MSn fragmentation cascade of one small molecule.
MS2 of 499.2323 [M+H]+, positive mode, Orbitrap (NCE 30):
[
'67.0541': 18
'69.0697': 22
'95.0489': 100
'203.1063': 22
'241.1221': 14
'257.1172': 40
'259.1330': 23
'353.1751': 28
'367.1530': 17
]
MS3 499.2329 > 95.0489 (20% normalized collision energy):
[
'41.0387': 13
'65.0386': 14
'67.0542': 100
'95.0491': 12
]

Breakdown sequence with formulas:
C28H35O8+ -(C22H28O7)-> C6H7O+
FORMULA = C28H34O8
CLASS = Organoheterocyclic compounds > Dihydrofurans
SMILES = CC=CC=CC(O)=C1C(=O)C2(C)C(=O)C(C)(O)C1C(C1(C)OC(=O)C(C)=C1O)C2C(=O)CCC=CC
NAME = Dihydrotrichotetronine
REPORTED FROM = Trichoderma citrinoviride
